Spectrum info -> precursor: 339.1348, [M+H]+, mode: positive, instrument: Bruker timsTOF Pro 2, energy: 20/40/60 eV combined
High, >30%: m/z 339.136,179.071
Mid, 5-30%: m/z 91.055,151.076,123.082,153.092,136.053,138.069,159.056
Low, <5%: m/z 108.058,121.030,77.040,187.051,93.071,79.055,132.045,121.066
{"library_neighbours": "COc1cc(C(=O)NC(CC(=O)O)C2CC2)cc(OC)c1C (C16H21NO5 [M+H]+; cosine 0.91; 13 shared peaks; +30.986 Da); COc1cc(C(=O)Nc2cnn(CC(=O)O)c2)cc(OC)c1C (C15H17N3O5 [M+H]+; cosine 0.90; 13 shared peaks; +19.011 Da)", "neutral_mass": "338.1267", "candidate_formulas": "C17H23O5P (-2.3 ppm), C19H18N2O4 (+2.6 ppm), C17H15FN6O (-4.8 ppm); 70 CHNOPSFCl formulas within 10 ppm", "formula": "C19H18N2O4", "fragments": "179.071 C10H11O3+, 153.092 C9H13O2+, 151.076 C9H11O2+, 123.082 C8H11O+, 91.055 C7H7+", "smiles": "COc1cc(C(=O)Nc2ccc(-c3cnco3)cc2)cc(OC)c1C"}
